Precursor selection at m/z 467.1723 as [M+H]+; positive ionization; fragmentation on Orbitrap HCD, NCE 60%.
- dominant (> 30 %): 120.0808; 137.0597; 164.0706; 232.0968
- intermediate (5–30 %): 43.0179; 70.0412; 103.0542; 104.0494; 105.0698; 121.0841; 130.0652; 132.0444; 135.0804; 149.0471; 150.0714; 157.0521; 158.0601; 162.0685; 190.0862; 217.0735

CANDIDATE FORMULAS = C24H23FN4O5 (-0.5 ppm), C27H30O3S2 (+3.0 ppm), C15H28ClF4N6O2P (+3.1 ppm), C19H31F5O3S2 (+3.3 ppm), C18H28ClFN4O7 (+4.2 ppm); 143 CHNOPSFCl formulas within 5 ppm
FORMULA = C24H23FN4O5
SMILES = COc1cccc(-c2nc(COC(=O)c3nnn(-c4ccc(C)c(F)c4)c3C)c(C)o2)c1OC
